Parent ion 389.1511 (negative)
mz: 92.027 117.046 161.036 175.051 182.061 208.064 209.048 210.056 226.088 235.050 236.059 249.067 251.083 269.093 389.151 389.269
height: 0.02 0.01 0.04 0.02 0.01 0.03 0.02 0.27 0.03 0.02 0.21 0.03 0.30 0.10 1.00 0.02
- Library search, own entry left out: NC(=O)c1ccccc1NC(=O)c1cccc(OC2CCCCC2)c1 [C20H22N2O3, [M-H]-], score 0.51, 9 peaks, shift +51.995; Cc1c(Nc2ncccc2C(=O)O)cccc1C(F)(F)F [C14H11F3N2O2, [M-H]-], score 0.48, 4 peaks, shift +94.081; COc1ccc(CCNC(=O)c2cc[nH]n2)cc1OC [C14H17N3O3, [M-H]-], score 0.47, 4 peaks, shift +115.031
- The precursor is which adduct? [M-H]-
- What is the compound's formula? C23H22N2O4
- Main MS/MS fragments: 251.083 C15H11N2O2-; 236.059 C14H8N2O2-; 210.056 C13H8NO2-
- What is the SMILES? c1cc(OC)ccc1C(=O)Nc1ccccc1C(=O)NCCc1ccc(O)cc1
- What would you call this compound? N-(2-{[2-(4-hydroxyphenyl)ethyl]carbamoyl}phenyl)-4-methoxybenzamide
- Instrument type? Bruker timsTOF Pro 2
- CE: stepped 20/40/60 eV
- Collision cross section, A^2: 186.8
